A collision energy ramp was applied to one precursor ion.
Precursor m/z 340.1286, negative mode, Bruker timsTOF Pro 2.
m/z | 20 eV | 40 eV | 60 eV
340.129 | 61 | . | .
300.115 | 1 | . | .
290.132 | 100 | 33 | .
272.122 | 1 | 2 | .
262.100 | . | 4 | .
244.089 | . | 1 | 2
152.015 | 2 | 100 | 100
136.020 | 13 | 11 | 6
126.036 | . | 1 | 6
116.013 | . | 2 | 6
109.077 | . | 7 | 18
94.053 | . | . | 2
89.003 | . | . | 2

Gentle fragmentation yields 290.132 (C15H17FN3O2-) as the main ion, while stronger fragmentation makes 152.015 (C7H3FNO2-) the main ion.
ADDUCT: [M-H]-
FRAGMENTS: 290.132 C15H17FN3O2-, 152.015 C7H3FNO2-, 136.020 C7H3FNO-, 109.077 C6H9N2-
FORMULA: C16H18F3N3O2
SMILES: CCn1nc(C(C)C)cc1C(=O)Nc1ccc(F)cc1OC(F)F
